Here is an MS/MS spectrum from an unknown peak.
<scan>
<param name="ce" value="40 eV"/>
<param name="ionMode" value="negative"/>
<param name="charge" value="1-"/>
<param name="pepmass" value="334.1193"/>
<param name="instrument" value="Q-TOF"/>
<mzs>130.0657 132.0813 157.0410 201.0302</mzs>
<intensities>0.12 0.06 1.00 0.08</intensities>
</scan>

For [M-H]- the neutral molecule weighs 334.1193 + 1.0073 = 335.1266.
Formula: C19H17N3O3, -1.2 ppm, RDBE 13 (one of 60 candidates at 10 ppm).
Annotated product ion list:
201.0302 C10H5N2O3-, loss of C9H11N
157.0410 C9H5N2O-, loss of C10H11NO2
132.0813 C9H10N-, loss of C10H6N2O3
130.0657 C9H8N-, loss of C10H8N2O3
Portions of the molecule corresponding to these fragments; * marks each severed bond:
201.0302 *C(=O)Cn1c(=O)[nH]c2ccccc2c1=O
132.0813 *N1CCc2c(C)cccc21
130.0657 *N1CCc2c(C)cccc21
Result: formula C19H17N3O3, SMILES Cc1cccc2c1CCN2C(=O)Cn1c(=O)[nH]c2ccccc2c1=O
